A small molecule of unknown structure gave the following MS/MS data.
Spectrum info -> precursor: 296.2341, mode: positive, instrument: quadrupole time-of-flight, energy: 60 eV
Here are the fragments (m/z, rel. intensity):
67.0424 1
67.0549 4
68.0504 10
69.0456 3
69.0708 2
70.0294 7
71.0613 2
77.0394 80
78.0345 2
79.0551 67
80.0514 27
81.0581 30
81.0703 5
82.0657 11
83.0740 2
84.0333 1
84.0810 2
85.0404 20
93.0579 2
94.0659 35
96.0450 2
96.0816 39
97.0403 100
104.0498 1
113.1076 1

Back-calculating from [M+H]+, 296.2341 - 1.0073 yields a neutral mass of 295.2268 Da.
Against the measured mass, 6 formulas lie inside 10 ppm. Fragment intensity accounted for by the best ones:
C9H29N9S +0.5 ppm, 8%
C13H30FN3O3 -1.0 ppm, 69%
C16H29N3O2 +2.9 ppm, 100%
C9H26FN9O +8.1 ppm, 55%
C11H27F2N7 -9.4 ppm, 9%
Since C16H29N3O2 explains more fragment intensity than any rival, it was chosen (+2.9 ppm, RDBE 4).
Annotated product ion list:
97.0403 C4H5N2O+, loss of C12H25NO
96.0816 C6H10N+, loss of C10H20N2O2
94.0659 C6H8N+, loss of C10H22N2O2
81.0581 C5H7N+, loss of C11H23N2O2
80.0514 C5H6N+, loss of C11H24N2O2
79.0551 C6H7+, loss of C10H23N3O2
77.0394 C6H5+, loss of C10H25N3O2
Portions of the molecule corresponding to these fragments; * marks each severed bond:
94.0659 *N1CC2CCC2(*)C1
Spectrum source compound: CC(C)(CNC(=O)N1CC2CCC2(N)C1)C1CCOCC1, C16H29N3O2.
